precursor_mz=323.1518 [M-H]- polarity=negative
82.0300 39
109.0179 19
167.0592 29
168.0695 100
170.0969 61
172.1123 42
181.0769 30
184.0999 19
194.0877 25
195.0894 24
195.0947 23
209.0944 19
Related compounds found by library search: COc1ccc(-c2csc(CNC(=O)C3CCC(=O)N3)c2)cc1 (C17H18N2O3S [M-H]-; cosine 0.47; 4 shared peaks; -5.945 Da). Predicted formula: C18H20N4O2. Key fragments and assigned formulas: 195.0947 C13H11N2-, 181.0769 C12H9N2-, 170.0969 C12H12N-, 168.0695 C11H8N2-, 82.0300 C4H4NO-. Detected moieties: amide, benzene ring, pyrazole. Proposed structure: CCCc1c(NC(=O)c2cc(C)no2)cnn1-c1cccc(C)c1. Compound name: 3-methyl-N-[1-(3-methylphenyl)-5-propyl-1H-pyrazol-4-yl]-1,2-oxazole-5-carboxamide. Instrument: Bruker timsTOF Pro 2. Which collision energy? 40 eV. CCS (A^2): 187.5.
